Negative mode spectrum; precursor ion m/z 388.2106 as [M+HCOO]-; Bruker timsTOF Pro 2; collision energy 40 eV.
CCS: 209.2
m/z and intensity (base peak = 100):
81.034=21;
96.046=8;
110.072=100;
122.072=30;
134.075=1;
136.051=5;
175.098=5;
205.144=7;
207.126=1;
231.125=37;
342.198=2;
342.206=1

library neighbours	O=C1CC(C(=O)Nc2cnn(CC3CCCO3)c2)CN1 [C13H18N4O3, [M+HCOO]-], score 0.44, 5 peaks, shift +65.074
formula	C17H25N7O
smiles	CCn1cc(NC(=O)NC2CCN(c3cc(C)nc(C)n3)CC2)cn1
name	1-[1-(2,6-dimethylpyrimidin-4-yl)piperidin-4-yl]-3-(1-ethyl-1H-pyrazol-4-yl)urea
